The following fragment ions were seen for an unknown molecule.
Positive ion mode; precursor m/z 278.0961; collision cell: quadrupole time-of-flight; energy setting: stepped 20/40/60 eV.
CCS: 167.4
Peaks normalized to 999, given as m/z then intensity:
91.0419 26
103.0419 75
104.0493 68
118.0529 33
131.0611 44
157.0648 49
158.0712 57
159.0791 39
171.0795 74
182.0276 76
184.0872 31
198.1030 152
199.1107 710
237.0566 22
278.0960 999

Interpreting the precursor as [M+H]+ gives M = 278.0961 - 1.0073, i.e. 277.0888 Da.
Only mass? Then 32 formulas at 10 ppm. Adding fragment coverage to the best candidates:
C11H9F2N7 +0.3 ppm, 37%
C13H15N3O2S +1.2 ppm, 100%
C10H16FN3O3S -2.9 ppm, 30%
C8H10F3N7O -3.9 ppm, 45%
C13H12FN3O3 +9.2 ppm, 93%
Note: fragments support C13H15N3O2S best. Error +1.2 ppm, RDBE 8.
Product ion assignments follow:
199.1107 C12H13N3+, loss of CH3O2S
198.1030 C12H12N3+, loss of CH4O2S
184.0872 C11H10N3+, loss of C2H6O2S
158.0712 C9H8N3+, loss of C4H8O2S
Assign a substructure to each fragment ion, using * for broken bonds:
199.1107 *c1cccc(-c2nnc3n2CCCC3)c1
198.1030 *c1cccc(-c2nnc3n2CCCC3)c1
With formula C13H15N3O2S, the structure that explains the spectrum is C1CCc2nnc(-c3cccc(S(C)(=O)=O)c3)n2C1.
